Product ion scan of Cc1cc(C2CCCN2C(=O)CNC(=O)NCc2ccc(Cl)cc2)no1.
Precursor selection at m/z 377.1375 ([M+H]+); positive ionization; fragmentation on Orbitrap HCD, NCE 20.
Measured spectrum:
153.1022 : 519 | 193.0973 : 60 | 210.1239 : 999 | 236.1031 : 75
